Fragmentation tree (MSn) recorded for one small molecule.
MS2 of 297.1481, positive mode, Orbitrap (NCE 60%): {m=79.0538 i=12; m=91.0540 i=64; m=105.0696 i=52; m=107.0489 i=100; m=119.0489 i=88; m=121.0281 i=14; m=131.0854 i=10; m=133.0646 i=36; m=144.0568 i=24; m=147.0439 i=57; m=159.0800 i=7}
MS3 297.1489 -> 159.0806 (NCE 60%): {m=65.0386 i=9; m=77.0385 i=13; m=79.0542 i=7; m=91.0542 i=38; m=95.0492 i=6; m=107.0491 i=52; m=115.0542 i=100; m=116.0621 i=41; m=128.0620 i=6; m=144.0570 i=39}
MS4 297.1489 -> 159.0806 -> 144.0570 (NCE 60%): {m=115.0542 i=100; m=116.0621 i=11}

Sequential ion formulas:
C19H21O3+ -(C8H10O2)-> C11H11O+ -(CH3)-> C10H8O+
Which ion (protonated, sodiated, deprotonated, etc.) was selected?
[M+H]+
Top-ranked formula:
C19H20O3
SMILES:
c1cc(C=CC(=O)CCCCc2ccc(O)cc2)ccc1O
What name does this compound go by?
1,7-Bis(4-hydroxyphenyl)hept-1-en-3-one
